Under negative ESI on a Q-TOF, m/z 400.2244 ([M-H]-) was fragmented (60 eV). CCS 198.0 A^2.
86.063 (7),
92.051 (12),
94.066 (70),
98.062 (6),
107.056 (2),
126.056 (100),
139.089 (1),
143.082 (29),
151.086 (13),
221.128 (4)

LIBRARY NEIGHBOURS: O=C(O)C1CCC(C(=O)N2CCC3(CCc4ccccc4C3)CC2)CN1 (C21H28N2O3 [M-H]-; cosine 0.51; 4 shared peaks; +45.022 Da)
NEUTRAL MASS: 401.2315
FORMULA: C22H31N3O4
FRAGMENTS: 151.086 C8H11N2O-; 143.082 C6H11N2O2-; 126.056 C6H8NO2-; 94.066 C6H8N-; 92.051 C6H6N-
SMILES: COC1(CO)CCN(C(=O)C(Cc2c[nH]c3ccccc23)NC(=O)C(C)C)CC1
